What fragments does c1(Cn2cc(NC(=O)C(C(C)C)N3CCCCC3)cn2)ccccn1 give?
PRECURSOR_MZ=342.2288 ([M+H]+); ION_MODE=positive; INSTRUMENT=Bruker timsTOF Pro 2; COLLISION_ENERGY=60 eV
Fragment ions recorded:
**large [30-100%]** 140.1444 [C9H18N+]
**medium [5-30%]** 84.0816 [C5H10N+]	110.0972 [C7H12N+]	125.1204 [C8H15N+]
**small [0-5%]** 92.0503 [C6H6N+]
CCS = 192.4
